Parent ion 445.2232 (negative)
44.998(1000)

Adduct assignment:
[M+HCOO]-
Give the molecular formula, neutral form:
C24H32O5
Chemical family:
Phenylpropanoids and polyketides > Coumarins and derivatives
Natural-product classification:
Shikimates and Phenylpropanoids > Coumarins > Simple coumarins
Enter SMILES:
CC1(O)CCC2C(C)(C)C(O)CCC2(C)C1COc1ccc2ccc(=O)oc2c1
So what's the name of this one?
7-[(2,6-dihydroxy-2,5,5,8a-tetramethyl-3,4,4a,6,7,8-hexahydro-1H-naphthalen-1-yl)methoxy]chromen-2-one
Which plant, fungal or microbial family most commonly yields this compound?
Apiaceae
Instrument:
Orbitrap ID-X
Energy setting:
60% (normalized)
